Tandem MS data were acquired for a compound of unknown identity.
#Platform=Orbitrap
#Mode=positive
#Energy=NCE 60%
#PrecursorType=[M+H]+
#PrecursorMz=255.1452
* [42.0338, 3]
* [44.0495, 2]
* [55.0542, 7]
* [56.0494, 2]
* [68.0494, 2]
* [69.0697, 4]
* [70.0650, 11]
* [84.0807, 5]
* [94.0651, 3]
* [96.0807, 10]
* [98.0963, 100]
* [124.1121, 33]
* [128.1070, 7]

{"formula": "C11H18N4O3", "smiles": "O=[N+]([O-])c1nccn1CC(O)CN1CCCCC1", "name": "Pimonidazole"}
